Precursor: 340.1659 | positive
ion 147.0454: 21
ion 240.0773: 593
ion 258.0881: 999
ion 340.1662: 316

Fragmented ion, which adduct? [M+H]+. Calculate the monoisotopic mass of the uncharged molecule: 339.1583. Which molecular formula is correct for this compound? C19H21N3O3. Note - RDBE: 11. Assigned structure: O=C1OC(C(=O)Nc2ccnn2C2CCCCC2)Cc2ccccc21. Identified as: N-(1-cyclohexyl-1H-pyrazol-5-yl)-1-oxo-3,4-dihydro-1H-2-benzopyran-3-carboxamide. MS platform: Bruker timsTOF Pro 2. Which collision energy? 20 eV. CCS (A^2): 179.6.
